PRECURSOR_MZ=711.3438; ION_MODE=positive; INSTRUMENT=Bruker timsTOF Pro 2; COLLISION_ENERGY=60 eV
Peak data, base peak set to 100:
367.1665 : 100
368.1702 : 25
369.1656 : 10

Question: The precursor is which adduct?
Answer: [2M+Na]+
Question: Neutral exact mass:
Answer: 344.1770
Question: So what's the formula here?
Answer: C16H28N2O4S
Question: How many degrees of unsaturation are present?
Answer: 4
